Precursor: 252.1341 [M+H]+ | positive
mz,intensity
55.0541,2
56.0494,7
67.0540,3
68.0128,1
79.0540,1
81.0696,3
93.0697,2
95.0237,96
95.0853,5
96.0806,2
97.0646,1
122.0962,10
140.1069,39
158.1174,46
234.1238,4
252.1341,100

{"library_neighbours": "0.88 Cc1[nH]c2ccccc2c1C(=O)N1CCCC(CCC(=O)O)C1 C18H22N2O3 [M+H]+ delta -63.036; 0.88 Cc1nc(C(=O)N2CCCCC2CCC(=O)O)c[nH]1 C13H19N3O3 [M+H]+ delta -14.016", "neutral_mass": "251.1270", "candidate_formulas": "C10H19F2N3S (+0.2 ppm), C12H17N3O3 (-0.7 ppm), C7H18ClN7O (+2.7 ppm)", "formula": "C12H17N3O3", "smiles": "O=C(O)CCC1CCN(C(=O)c2cn[nH]c2)CC1", "instrument": "Orbitrap ID-X, MSn scans merged into one pseudo-MS2", "collision_energy": "NCE 15/20/40/60 merged"}
